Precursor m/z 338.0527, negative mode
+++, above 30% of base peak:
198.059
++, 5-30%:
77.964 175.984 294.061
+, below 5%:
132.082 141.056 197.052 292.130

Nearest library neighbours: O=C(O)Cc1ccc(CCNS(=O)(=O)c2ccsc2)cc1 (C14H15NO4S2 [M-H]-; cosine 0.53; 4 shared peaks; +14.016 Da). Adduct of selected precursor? [M-H]-. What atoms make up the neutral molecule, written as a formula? C15H17NO4S2. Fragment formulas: 294.061 C14H16NO2S2-; 198.059 C9H12NO2S-; 197.052 C9H11NO2S-; 175.984 C5H6NO2S2-; 77.964 NO2S-. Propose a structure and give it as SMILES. Cc1ccc(S(=O)(=O)NCCc2ccc(CC(=O)O)cc2)s1. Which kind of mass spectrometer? Bruker timsTOF Pro 2. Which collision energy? stepped 20/40/60 eV. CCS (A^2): 191.1.
